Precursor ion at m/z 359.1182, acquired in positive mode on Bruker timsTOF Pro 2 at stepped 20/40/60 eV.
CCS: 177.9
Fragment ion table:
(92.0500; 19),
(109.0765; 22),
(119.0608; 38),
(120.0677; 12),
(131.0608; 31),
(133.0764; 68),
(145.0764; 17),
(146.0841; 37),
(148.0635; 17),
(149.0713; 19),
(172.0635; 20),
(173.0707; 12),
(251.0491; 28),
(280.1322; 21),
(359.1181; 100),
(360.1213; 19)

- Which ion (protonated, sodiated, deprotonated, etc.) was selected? [M+H]+
- So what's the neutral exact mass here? 358.1100
- formula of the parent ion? C17H19N4O3S+
- Annotate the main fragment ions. 251.0491 C11H11N2O3S+, 146.0841 C9H10N2+, 133.0764 C8H9N2+, 131.0608 C8H7N2+, 119.0608 C7H7N2+
- How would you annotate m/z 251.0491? C11H11N2O3S+
- How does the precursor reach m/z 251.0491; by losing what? C6H8N2
- Write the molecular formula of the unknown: C17H18N4O3S
- RDBE: 11
- What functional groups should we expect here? amide, benzene ring, pyridine, imidazole
- Resolved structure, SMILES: CS(=O)(=O)Cc1nc2ccccc2n1CC(=O)NCc1ccccn1
